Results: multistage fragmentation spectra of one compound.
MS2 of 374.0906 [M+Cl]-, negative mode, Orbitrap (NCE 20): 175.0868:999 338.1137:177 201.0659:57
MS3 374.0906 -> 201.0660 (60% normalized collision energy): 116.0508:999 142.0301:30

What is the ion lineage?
C18H17ClN3O4- -(C7H8ClNO2)-> C11H9N2O2-
- Which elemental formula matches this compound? C18H17N3O4
- Which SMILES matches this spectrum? C(=O)(NC)C1Cc2ccccc2N1C(=O)Nc1ccc2c(c1)OCO2
